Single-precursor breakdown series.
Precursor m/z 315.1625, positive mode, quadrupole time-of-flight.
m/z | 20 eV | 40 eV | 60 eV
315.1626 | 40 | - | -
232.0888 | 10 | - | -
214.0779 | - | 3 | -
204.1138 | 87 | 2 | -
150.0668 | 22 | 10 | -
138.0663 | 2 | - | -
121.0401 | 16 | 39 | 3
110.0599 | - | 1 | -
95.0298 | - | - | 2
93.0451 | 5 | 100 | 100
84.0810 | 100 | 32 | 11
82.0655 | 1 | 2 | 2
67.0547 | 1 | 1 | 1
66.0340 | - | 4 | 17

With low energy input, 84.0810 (C5H10N+) is the prominent product ion; with high energy input, 93.0451 (C5H5N2+) is.
Q: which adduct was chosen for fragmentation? [M+H]+. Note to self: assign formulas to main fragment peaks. 204.1138 C11H14N3O+, 150.0668 C7H8N3O+, 121.0401 C6H5N2O+, 93.0451 C5H5N2+, 84.0810 C5H10N+, 66.0340 C4H4N+. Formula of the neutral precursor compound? C17H19FN4O. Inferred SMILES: Cc1cnc(C(=O)N2CCC(Nc3ccc(F)cc3)CC2)cn1.
